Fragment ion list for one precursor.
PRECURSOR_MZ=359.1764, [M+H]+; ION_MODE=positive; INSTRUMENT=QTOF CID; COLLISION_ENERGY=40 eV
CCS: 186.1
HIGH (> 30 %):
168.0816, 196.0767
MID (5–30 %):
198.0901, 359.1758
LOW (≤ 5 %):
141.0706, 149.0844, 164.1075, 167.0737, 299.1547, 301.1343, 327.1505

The [M+H]+ assignment implies a neutral mass of 359.1764 - 1.0073 = 358.1691 Da.
Q: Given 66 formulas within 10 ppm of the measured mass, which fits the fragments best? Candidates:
C14H24FN6O2P +2.5 ppm, 94%
C23H22N2O2 +2.8 ppm, 97%
C10H24F2N8O2S -5.5 ppm, 96%
Formula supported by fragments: C23H22N2O2, +2.8 ppm, RDBE 14.
Explaining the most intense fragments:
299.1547 C21H19N2+, loss of C2H4O2
196.0767 C13H10NO+, loss of C10H13NO
168.0816 C12H10N+, loss of C11H13NO2
Fragment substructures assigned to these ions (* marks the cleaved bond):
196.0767 *C(=O)c1ccc(-c2ccccc2)nc1C
168.0816 *c1ccc(-c2ccccc2)nc1C
Note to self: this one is O=C(c1ccc(-c2ccccc2)nc1C)N1CCCc2cccc(OC)c21, C23H22N2O2.
